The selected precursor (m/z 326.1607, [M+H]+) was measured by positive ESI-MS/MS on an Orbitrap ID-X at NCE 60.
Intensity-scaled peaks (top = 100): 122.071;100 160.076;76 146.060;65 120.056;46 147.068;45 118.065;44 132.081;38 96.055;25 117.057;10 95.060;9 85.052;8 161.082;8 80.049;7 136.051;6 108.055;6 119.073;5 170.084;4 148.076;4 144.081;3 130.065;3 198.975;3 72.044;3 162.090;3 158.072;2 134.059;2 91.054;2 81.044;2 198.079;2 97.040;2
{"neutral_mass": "325.1539", "precursor_ion": "C17H20N5O2+", "fragments": "160.076 C10H10NO+, 147.068 C9H9NO+, 146.060 C9H8NO+, 132.081 C9H10N+, 122.071 C6H8N3+, 120.056 C6H6N3+, 118.065 C8H8N+, 96.055 C4H6N3+", "formula": "C17H19N5O2", "rdbe": "11", "class": "Organoheterocyclic compounds > Indoles and derivatives > N-alkylindoles", "groups": "amide, aniline nitrogen, benzene ring, indole, pyrimidine", "smiles": "Cn1ccc2c(OCC(=O)NCCNc3ncccn3)cccc21"}
